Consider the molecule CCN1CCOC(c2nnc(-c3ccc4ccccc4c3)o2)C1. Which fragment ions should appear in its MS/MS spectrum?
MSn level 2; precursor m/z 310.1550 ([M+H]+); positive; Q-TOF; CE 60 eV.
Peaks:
strong (>30%): 72.081 [C4H10N+] 84.081 [C5H10N+] 100.076 [C5H10NO+] 114.092 [C6H12NO+] 127.055 [C10H7+] 153.057
medium (5-30%): 85.039 [C3H5N2O+] 86.096 [C5H12N+]
